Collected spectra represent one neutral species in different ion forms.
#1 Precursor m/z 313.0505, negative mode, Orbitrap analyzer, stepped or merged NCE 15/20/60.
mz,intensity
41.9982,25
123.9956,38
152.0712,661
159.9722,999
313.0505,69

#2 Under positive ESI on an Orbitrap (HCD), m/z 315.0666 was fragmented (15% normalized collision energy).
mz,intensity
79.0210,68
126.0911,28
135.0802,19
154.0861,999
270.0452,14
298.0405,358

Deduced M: 314.0578 from 313.0505 as [M-H]-; 314.0593 from 315.0666 as [M+H]+.
Which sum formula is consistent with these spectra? C14H16Cl2N2O2. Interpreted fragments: from the [M+H]+ precursor, 298.0405 C14H14Cl2NO2+, 154.0861 C8H12NO2+. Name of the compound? Lu AF21934. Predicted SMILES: NC(=O)C1CCCCC1C(=O)Nc1ccc(Cl)c(Cl)c1.
